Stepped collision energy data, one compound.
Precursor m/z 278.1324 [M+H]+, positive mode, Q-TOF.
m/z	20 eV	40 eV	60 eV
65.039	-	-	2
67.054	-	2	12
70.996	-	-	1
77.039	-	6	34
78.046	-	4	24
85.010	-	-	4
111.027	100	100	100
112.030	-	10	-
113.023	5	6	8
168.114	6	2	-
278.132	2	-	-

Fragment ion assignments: 111.027 C6H7S+, 78.046 C6H6+, 77.039 C6H5+, 67.054 C5H7+
Which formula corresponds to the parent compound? C14H19N3OS
Structure, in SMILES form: Cc1noc(C2CCN(Cc3ccc(C)s3)CC2)n1
